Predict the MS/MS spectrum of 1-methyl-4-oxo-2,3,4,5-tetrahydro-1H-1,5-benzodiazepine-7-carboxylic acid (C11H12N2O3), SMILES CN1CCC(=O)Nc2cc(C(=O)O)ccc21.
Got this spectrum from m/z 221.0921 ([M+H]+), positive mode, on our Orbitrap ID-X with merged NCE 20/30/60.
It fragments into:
179.0814 999 C9H11N2O2+
163.0501 661 C8H7N2O2+
164.0578 118 C8H8N2O2+
221.0919 112 C11H13N2O3+
149.0708 72 C8H9N2O+
150.0548 47 C8H8NO2+
94.0649 42 C6H8N+
42.0337 39 C2H4N+
122.0599 27 C7H8NO+
119.0603 26 C7H7N2+
203.0814 21 C11H11N2O2+
